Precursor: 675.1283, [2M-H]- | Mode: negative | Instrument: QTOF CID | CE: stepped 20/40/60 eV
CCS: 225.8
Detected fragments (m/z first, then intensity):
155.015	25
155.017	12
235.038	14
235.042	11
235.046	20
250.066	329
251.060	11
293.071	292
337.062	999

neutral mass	338.0685
formula	C13H14N4O5S
fragments	293.071 C12H13N4O3S-
groups	carboxylic acid, amide, sulfonamide, benzene ring, pyrazole
smiles	Cc1cc(S(=O)(=O)Nc2cnn(CC(N)=O)c2)ccc1C(=O)O
name	4-{[1-(carbamoylmethyl)-1H-pyrazol-4-yl]sulfamoyl}-2-methylbenzoic acid
